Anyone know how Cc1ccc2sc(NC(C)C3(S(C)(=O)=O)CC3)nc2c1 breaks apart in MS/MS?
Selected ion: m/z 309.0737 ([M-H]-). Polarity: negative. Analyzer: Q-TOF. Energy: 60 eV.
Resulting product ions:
mz,intensity
63.9636,60
78.9867,100
148.0213,3
162.0269,7
162.0384,17
189.0507,4
CCS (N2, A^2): 171.9
